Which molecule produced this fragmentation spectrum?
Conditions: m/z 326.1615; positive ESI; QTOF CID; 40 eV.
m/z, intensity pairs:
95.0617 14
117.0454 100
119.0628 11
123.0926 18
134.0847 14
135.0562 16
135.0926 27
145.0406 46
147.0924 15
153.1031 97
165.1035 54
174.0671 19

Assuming [M+H]+, subtracting the adduct gives 326.1615 - 1.0073 = 325.1542 Da for the neutral.
The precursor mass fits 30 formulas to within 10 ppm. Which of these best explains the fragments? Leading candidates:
C17H19N5O2 +1.1 ppm, 97%
C14H20FN5O3 -2.4 ppm, 100%
C15H24N3O3P -4.0 ppm, 100%
Coverage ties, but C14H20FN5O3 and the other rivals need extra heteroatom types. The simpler C17H19N5O2 is right (+1.1 ppm; RDBE 11).
Product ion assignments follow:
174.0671 C9H8N3O+, loss of C8H12N2O
165.1035 C9H13N2O+, loss of C8H7N3O
153.1031 C8H13N2O+, loss of C9H7N3O
147.0924 C9H11N2+, loss of C8H9N3O2
145.0406 C8H5N2O+, loss of C9H15N3O
135.0926 C8H11N2+, loss of C9H9N3O2
135.0562 C7H7N2O+, loss of C10H13N3O
123.0926 C7H11N2+, loss of C10H9N3O2
117.0454 C7H5N2+, loss of C10H15N3O2
Fragment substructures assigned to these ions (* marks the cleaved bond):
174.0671 *CNC(=O)c1ccc(C#N)c(C)n1
165.1035 *CC1CCOC1c1ccnn1C
153.1031 *C1CCOC1c1ccnn1C
145.0406 *C(=O)c1ccc(C#N)c(C)n1
Pretty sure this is 5-cyano-6-methyl-N-{[(2R,3S)-2-(1-methyl-1H-pyrazol-5-yl)oxolan-3-yl]methyl}pyridine-2-carboxamide, C17H19N5O2, SMILES Cc1nc(C(=O)NCC2CCOC2c2ccnn2C)ccc1C#N.
Exact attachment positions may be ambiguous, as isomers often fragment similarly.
